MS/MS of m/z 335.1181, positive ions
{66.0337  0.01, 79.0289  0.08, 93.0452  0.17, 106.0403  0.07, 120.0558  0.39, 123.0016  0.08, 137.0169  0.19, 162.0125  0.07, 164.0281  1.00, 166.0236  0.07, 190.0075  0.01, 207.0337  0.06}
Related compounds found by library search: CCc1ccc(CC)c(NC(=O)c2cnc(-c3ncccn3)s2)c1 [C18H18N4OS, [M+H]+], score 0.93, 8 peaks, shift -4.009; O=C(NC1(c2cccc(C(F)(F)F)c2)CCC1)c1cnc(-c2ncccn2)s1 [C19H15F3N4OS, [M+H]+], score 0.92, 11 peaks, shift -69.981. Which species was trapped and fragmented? [M+H]+. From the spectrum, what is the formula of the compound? C15H18N4O3S. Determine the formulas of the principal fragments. 164.0281 C7H6N3S+, 137.0169 C6H5N2S+, 79.0289 C4H3N2+. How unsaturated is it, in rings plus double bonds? 9. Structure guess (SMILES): COCC1(NC(=O)c2cnc(-c3ncccn3)s2)CCOCC1. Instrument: Bruker timsTOF Pro 2. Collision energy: 60 eV. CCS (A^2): 180.9.
